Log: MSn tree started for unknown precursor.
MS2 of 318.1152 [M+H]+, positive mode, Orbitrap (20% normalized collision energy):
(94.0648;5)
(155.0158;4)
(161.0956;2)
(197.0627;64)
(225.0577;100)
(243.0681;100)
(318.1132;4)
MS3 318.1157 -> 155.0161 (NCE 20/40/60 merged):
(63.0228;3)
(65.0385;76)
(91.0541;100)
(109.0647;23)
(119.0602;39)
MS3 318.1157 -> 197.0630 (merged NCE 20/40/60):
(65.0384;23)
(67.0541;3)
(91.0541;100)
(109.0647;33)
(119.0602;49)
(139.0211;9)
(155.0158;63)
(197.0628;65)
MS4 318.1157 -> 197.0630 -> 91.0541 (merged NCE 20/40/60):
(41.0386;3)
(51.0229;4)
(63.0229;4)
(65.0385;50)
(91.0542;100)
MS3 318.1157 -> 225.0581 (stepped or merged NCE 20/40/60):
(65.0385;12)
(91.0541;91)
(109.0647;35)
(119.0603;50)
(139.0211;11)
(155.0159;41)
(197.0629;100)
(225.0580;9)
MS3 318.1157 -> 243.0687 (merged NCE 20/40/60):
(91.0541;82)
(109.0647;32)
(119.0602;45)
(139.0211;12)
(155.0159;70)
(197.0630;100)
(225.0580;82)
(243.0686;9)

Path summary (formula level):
C17H20NO3S+ -(C10H13NO)-> C7H7O2S+
C17H20NO3S+ -(C7H7NO)-> C10H13O2S+ -(C3H6O2S)-> C7H7+
C17H20NO3S+ -(C6H7N)-> C11H13O3S+
1. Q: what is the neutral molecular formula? C17H19NO3S
2. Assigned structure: Cc1ccc(S(=O)(=O)CCCC(=O)Nc2ccccc2)cc1
3. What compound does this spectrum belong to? N-phenyl-4-tosylbutanamide
